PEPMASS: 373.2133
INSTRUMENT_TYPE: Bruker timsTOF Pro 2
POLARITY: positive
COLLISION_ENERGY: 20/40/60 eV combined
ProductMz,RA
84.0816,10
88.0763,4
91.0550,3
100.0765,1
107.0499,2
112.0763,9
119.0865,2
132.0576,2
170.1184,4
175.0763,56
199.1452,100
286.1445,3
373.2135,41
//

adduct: [M+H]+
precursor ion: C21H29N2O4+
diagnostic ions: 91.0550 = benzyl/tropylium, 84.0816 = tetrahydropyridinium (piperidine type)
formula: C21H28N2O4
smiles: O=C(c1cc2c(cc1O)CCCC2)N1CCCC(C(=O)N2CCOCC2)C1
name: 3-[3-(morpholine-4-carbonyl)piperidine-1-carbonyl]-5,6,7,8-tetrahydronaphthalen-2-ol
